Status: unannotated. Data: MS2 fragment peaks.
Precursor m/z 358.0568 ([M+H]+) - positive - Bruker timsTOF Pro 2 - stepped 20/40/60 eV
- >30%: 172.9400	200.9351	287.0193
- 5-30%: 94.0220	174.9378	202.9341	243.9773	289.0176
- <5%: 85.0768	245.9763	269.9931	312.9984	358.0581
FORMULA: C14H17BrFN3O2
SMILES: CCNC(=O)N1CCN(C(=O)c2ccc(Br)c(F)c2)CC1
